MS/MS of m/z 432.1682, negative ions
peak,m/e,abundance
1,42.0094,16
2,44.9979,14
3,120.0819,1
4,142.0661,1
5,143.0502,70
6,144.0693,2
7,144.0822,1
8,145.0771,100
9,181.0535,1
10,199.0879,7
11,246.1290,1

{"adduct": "[M+HCOO]-", "neutral_mass": "387.1695", "candidate_formulas": "C13H23FN9O2P (+0.9 ppm), C22H21N5O2 (+1.2 ppm), C16H27Cl2N7 (-1.3 ppm), C14H31ClN3O5P (+2.6 ppm); 41 CHNOPSFCl formulas within 5 ppm", "formula": "C22H21N5O2", "precursor_ion": "C23H22N5O4-", "fragments": "143.0502 C10H7O-", "smiles": "Cc1ccc(-n2nnnc2CNC(=O)COc2ccc3ccccc3c2)cc1C", "instrument": "Orbitrap ID-X", "collision_energy": "60% (normalized)"}
